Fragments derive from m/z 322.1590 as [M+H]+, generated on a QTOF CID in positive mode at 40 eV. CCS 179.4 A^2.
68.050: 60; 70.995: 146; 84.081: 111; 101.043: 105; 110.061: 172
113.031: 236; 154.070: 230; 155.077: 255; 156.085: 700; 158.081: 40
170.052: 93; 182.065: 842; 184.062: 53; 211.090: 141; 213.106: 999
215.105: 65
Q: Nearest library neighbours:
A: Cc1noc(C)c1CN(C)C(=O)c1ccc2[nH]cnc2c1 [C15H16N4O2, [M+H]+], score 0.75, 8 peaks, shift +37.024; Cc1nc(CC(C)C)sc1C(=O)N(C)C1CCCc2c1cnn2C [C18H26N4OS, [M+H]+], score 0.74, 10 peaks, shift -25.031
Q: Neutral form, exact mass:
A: 321.1511
Q: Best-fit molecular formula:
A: C16H23N3O2S
Q: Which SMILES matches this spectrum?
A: CCCCc1nc(C)c(C(=O)N(C)Cc2c(C)noc2C)s1
Q: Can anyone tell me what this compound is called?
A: 2-butyl-N-[(3,5-dimethyl-1,2-oxazol-4-yl)methyl]-N,4-dimethyl-1,3-thiazole-5-carboxamide
